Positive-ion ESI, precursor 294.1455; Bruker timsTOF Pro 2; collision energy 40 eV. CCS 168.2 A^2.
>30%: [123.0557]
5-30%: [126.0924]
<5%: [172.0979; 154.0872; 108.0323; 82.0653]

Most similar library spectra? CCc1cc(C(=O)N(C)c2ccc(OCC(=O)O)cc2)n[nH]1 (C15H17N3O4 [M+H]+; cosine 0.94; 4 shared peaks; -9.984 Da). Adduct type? [M+H]+. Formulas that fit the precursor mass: C14H25ClFNS (+0.7 ppm), C14H19N3O4 (+2.3 ppm), C9H19F4N3O3 (+6.7 ppm); 20 CHNOPSFCl formulas within 10 ppm. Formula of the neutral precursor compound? C14H19N3O4. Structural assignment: C1CC2(C(=O)O)CN(C(=O)c3cc(CC)[nH]n3)CC2CO1.
